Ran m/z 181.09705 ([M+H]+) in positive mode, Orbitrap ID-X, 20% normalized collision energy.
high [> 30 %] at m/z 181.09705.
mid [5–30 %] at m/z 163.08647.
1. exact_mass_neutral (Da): 180.0899
2. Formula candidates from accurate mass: C9H12N2O2 (-0.6 ppm), C4H13ClN6 (+4.2 ppm)
3. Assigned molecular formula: C9H12N2O2
4. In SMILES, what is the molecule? CC1CCc2[nH]nc(C(=O)O)c2C1
